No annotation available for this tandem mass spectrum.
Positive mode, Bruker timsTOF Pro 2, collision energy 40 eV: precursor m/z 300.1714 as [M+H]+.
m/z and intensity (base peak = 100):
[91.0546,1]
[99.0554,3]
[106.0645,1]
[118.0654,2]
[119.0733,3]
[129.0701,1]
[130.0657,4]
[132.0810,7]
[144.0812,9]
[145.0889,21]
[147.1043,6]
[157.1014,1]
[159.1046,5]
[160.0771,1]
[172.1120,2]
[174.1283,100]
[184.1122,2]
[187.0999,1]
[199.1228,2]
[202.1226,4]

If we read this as [M+H]+, the neutral should be 300.1714 - 1.0073 = 299.1641 Da.
Accurate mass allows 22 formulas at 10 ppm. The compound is C17H21N3O2 (+2.5 ppm, 9 rings plus double bonds).
My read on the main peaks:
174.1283 C12H16N+, loss of C5H6N2O2
147.1043 C10H13N+, loss of C7H9N2O2
145.0889 C10H11N+, loss of C7H11N2O2
144.0812 C10H10N+, loss of C7H12N2O2
132.0810 C9H10N+, loss of C8H12N2O2
Substructures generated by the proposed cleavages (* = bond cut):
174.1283 *C(C)Nc1cccc2c1CCCC2
147.1043 *Nc1cccc2c1CCCC2
145.0889 *Nc1cccc2c1CCCC2
144.0812 *Nc1cccc2c1CCCC2
ID: Cc1cc(NC(=O)C(C)Nc2cccc3c2CCCC3)no1  FORMULA: C17H21N3O2
